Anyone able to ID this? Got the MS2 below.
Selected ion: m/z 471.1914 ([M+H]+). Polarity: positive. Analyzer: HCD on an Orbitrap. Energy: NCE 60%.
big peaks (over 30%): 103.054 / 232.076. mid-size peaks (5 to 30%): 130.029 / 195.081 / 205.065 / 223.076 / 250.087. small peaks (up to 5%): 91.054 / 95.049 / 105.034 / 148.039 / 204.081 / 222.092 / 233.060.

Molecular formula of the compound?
C28H26N2O5
Q: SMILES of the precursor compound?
CCCCOC(=O)c1ccc(NC(=O)C(Cc2ccccc2)N2C(=O)c3ccccc3C2=O)cc1
